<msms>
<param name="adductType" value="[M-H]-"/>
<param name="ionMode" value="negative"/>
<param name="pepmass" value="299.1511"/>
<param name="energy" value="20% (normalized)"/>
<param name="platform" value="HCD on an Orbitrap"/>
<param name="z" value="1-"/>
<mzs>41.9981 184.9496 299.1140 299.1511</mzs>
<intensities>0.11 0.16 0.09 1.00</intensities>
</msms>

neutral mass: 300.1586
formula: C16H20N4O2
fragments: 41.9981 CNO-
rdbe: 9
smiles: Cn1cc(-c2cncc(C(=O)NC3CCC(O)CC3)c2)cn1
name: 5-(1-methyl-1H-pyrazol-4-yl)-N-[(1r,4r)-4-hydroxycyclohexyl]pyridine-3-carboxamide
